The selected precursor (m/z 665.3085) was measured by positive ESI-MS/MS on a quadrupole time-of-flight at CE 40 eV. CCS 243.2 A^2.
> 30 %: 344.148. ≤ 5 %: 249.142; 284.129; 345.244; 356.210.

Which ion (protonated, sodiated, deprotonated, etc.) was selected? [2M+Na]+
Identify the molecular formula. C18H19N5O
What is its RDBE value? 12
